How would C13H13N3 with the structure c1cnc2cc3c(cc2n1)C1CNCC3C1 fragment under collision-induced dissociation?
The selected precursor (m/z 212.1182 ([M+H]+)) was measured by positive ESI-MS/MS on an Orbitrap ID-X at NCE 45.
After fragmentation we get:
m/z (Th), RelativeIntensity, annotation
42.0335, 34, C2H4N+
44.0491, 903, C2H6N+
141.0695, 24, 
159.0802, 26, 
168.0679, 258, C11H8N2+
168.0812, 41, C12H10N+
169.0758, 1000, C11H9N2+
171.0916, 47, C11H11N2+
180.0682, 73, C12H8N2+
181.0760, 59, C12H9N2+
182.0837, 22, C12H10N2+
183.0916, 769, C12H11N2+
195.0916, 288, C13H11N2+
212.1184, 504, C13H14N3+
